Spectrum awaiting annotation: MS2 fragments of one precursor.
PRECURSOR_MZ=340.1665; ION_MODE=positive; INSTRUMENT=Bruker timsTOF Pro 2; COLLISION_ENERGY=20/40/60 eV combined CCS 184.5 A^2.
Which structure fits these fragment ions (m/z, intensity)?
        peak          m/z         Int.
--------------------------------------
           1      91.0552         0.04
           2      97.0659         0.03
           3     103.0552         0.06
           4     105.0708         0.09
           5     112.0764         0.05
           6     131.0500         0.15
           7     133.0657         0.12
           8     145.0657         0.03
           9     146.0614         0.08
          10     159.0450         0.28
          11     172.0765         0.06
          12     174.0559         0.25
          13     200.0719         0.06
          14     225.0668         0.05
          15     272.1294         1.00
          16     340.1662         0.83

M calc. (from [M+H]+): 340.1665 - 1.0073 = 339.1592 Da
Accurate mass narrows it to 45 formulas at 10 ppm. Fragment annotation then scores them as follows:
C12H21N9OS +0.7 ppm, 100%
C19H21N3O3 +2.7 ppm, 100%
C14H22ClN7O +5.3 ppm, 100%
Tied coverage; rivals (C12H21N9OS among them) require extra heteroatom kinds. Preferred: C19H21N3O3, +2.7 ppm, RDBE 11.
Here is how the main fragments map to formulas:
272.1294 C16H18NO3+, loss of C3H4N2
174.0559 C10H8NO2+, loss of C9H14N2O
159.0450 C10H7O2+, loss of C9H15N3O
146.0614 C9H8NO+, loss of C10H14N2O2
133.0657 C9H9O+, loss of C10H13N3O2
131.0500 C9H7O+, loss of C10H15N3O2
105.0708 C8H9+, loss of C11H13N3O3
Cleaved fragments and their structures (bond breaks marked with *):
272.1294 *Cc1c(C(=O)NC2COCC2(C)C)oc2ccccc12
174.0559 *Cc1c(C(=O)N*)oc2ccccc12
159.0450 *Cc1c(C(*)=O)oc2ccccc12
133.0657 *Cc1c(*)oc2ccccc12
The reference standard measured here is N-(4,4-dimethyloxolan-3-yl)-3-[(1H-pyrazol-1-yl)methyl]-1-benzofuran-2-carboxamide, C19H21N3O3, CC1(C)COCC1NC(=O)c1oc2ccccc2c1Cn1cccn1.
